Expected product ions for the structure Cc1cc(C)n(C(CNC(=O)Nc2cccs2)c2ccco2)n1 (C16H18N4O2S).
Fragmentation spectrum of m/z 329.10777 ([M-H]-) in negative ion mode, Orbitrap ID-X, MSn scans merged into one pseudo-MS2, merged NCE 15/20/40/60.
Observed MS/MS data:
mz;norm. int.;label
41.99811;100;CNO-
95.06091;13;C5H7N2-
96.99916;33;C4H3NS-
98.00686;42;C4H4NS-
108.04537;4;C6H6NO-
141.01242;57;C5H5N2OS-
233.03854;2;C11H9N2O2S-
329.10697;20;C16H17N4O2S-
